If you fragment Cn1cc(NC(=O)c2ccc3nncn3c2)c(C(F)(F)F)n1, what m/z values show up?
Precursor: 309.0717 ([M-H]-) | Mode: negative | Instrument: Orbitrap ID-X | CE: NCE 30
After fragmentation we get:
68.9953 (I=4.6); 118.0406 (I=91.6); 143.0357 (I=8.4); 164.0434 (I=15.3); 174.9993 (I=78.7); 190.0228 (I=100.0); 194.0466 (I=4.1); 221.0383 (I=11.8); 221.0586 (I=5.7); 271.0543 (I=46.2)
290.0529 (I=22.4); 291.0608 (I=17.2); 309.0713 (I=55.3)
